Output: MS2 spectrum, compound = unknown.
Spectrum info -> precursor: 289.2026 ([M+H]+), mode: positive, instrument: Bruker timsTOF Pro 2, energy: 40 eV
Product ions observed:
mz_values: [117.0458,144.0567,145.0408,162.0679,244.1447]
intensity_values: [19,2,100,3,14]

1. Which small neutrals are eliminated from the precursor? C2H7N (dimethylamine or ethylamine) to 244.1447
2. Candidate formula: C16H24N4O
3. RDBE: 7
4. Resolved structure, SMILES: CC(C)CC(CN(C)C)NC(=O)c1ccc2nccn2c1
